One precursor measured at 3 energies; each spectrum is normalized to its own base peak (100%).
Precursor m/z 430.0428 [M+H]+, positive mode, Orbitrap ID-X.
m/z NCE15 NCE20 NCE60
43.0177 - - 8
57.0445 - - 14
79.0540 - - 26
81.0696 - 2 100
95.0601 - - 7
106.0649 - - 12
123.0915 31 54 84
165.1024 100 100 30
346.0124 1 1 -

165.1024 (C9H13N2O+) rules the low-energy spectrum, and 81.0696 (C6H9+) rules the high-energy one.
{"fragments": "165.1024 C9H13N2O+; 123.0915 C7H11N2+; 81.0696 C6H9+; 79.0540 C6H7+; 57.0445 C2H5N2+", "formula": "C16H20BrN3O4S", "smiles": "COc1ccc(S(=O)(=O)NC2(c3noc(C)n3)CCCCC2)cc1Br", "name": "3-bromo-4-methoxy-N-[1-(5-methyl-1,2,4-oxadiazol-3-yl)cyclohexyl]benzene-1-sulfonamide"}
